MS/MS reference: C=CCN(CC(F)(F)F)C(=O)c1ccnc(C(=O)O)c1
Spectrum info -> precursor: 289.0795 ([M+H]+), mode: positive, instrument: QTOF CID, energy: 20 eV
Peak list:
abundant [>30%]	243.0751 [C11H10F3N2O+]
less abundant [5-30%]	261.0852 [C11H12F3N2O2+], 271.0697 [C12H10F3N2O2+], 289.0802 [C12H12F3N2O3+]
